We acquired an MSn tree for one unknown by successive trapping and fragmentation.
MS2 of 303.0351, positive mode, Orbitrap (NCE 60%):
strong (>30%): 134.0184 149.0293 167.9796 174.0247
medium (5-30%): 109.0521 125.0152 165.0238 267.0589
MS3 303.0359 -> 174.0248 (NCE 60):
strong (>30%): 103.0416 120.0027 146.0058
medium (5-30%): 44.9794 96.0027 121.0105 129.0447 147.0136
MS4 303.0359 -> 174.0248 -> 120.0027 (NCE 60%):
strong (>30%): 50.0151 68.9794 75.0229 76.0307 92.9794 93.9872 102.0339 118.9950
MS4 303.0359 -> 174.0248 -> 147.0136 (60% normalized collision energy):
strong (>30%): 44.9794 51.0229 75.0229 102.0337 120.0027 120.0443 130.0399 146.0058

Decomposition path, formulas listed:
C15H12ClN2OS+ -(C6H6ClO)-> C9H6N2S+ -(C2H2N2)-> C7H4S+
C15H12ClN2OS+ -(C6H6ClO)-> C9H6N2S+ -(CHN)-> C8H5NS+
Adduct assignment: [M+H]+. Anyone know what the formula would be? C15H11ClN2OS. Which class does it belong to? Aniline and substituted anilines. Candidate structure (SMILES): Oc1ccc(Nc2nc(-c3ccc(Cl)cc3)cs2)cc1. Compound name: SKI II.
